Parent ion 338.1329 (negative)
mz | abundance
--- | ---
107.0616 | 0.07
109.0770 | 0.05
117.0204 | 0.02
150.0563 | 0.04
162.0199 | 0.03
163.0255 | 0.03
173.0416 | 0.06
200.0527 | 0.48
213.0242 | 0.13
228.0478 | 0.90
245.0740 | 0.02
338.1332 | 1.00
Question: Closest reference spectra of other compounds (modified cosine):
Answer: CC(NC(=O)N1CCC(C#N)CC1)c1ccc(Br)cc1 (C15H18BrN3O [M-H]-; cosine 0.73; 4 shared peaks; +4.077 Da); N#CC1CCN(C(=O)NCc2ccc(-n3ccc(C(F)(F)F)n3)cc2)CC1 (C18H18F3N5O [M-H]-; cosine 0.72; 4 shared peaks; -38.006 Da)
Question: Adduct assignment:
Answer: [M-H]-
Question: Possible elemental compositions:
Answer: C16H19F2N3O3 (+2.1 ppm), C10H21N5O8 (+3.4 ppm), C11H20ClF2N7O (+4.7 ppm), C10H20F2N7O2P (+5.2 ppm); 49 CHNOPSFCl formulas within 10 ppm
Question: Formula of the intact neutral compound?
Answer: C16H19F2N3O3
Question: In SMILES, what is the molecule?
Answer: COc1cc(CNC(=O)N2CCC(C#N)CC2)ccc1OC(F)F
Question: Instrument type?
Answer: Bruker timsTOF Pro 2
Question: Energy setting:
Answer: stepped 20/40/60 eV
Question: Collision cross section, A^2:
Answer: 181.2
